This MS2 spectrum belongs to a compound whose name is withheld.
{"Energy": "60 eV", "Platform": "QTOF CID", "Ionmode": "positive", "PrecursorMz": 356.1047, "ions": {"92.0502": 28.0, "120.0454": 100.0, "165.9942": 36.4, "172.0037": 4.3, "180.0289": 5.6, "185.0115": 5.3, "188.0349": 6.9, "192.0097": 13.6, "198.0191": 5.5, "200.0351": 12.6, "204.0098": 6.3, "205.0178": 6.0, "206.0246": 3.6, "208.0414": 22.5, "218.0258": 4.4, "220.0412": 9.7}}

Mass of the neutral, [M+H]+ basis: 356.1047 - 1.0073 = 355.0974 Da
Of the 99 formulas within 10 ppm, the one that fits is C16H16F3N3OS (+2.3 ppm, RDBE 9).
Proposed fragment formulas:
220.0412 C9H9F3NS+, loss of C7H8N2O
208.0414 C8H9F3NS+, loss of C8H8N2O
192.0097 C7H5F3NS+, loss of C9H12N2O
165.9942 C5H3F3NS+, loss of C11H14N2O
120.0454 C7H6NO+, loss of C9H11F3N2S
Fragmentation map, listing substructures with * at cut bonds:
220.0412 *CCCC(C*)c1nc(C(F)(F)F)cs1
165.9942 *C(*)c1nc(C(F)(F)F)cs1
120.0454 *C(=O)Cc1ccncc1
Confirmed: O=C(Cc1ccncc1)N1CCCC(c2nc(C(F)(F)F)cs2)C1 (C16H16F3N3OS).
